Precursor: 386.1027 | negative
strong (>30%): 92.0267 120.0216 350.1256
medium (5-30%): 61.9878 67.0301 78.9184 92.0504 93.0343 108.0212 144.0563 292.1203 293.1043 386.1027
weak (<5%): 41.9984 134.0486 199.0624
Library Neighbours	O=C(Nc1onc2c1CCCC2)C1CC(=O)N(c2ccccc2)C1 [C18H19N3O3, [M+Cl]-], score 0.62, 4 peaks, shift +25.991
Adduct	[M+Cl]-
Candidate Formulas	C17H25Cl2F2N (+0.2 ppm), C18H17N5O3 (+0.5 ppm), C14H22FNO8 (+1.0 ppm), C12H22ClF4N3O2 (-1.1 ppm), C13H26ClN5S2 (+4.2 ppm); 32 CHNOPSFCl formulas within 5 ppm
Formula	C18H17N5O3
Precursor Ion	C18H17ClN5O3-
Diagnostic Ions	41.9984 = cyanate
Groups	amide; benzene ring; pyridine; imidazole
Smiles	NC(=O)COc1ccc(C(=O)NCc2ccnc(-n3ccnc3)c2)cc1
Instrument	Orbitrap ID-X, MSn scans merged into one pseudo-MS2
Collision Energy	NCE 15/20/40/60 merged
